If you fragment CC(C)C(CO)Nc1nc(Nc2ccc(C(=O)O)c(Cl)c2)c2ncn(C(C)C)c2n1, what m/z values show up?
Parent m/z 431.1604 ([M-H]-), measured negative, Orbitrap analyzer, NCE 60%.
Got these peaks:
dominant, >30%	109.0767, 125.0716, 126.0112 [C6H5ClN-], 127.0873, 151.0065, 258.0421, 271.0494, 301.0963 [C14H14ClN6-]
